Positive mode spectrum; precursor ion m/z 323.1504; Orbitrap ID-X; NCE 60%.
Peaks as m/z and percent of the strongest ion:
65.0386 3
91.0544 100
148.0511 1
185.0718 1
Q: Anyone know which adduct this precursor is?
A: [M+H]+
Q: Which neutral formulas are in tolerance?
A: C9H20FN8O2P (+0.1 ppm), C18H18N4O2 (+0.5 ppm), C11H23F4N2O2P (-0.6 ppm), C10H19F5N4O2 (+1.0 ppm); 20 CHNOPSFCl formulas within 5 ppm
Q: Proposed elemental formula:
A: C18H18N4O2
Q: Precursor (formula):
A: C18H19N4O2+
Q: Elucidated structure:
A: O=C1CC(Cn2ccn3nccc3c2=O)CN1Cc1ccccc1
